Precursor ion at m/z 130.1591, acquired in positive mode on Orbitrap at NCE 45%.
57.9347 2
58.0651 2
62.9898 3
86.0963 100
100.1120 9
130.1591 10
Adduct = [M]+
Formula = C8H20N+
Fragments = 100.1120 C6H14N+; 86.0963 C5H12N+
Class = Quaternary ammonium salts
Np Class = Fatty acids; Fatty acyls
Smiles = CC[N+](CC)(CC)CC
Name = Tetraethylammonium
Reported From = Allium sativum
